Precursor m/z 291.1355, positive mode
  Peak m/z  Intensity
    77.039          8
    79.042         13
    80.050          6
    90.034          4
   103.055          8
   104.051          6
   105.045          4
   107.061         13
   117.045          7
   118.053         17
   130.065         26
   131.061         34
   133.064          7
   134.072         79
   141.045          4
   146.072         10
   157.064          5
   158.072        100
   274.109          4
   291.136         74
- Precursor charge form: [M+H]+
- Identify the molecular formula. C16H14N6
- Which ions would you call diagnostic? 77.039 = phenyl
- What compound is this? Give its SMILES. c1cncc(-c2n[nH]cc2CNc2ccc3[nH]ncc3c2)c1
- Which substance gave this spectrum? N-{[3-(pyridin-3-yl)-1H-pyrazol-4-yl]methyl}-1H-indazol-5-amine
- Instrument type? Bruker timsTOF Pro 2
- Which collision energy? stepped 20/40/60 eV
- Collision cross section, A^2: 170.8
